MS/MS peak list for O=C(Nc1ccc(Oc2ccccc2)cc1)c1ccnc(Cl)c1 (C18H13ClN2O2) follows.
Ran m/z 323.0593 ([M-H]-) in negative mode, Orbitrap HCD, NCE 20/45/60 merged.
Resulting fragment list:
1) 323.0586,999
2) 111.9956,290
3) 210.0557,58
4) 134.0242,38
5) 41.9981,23
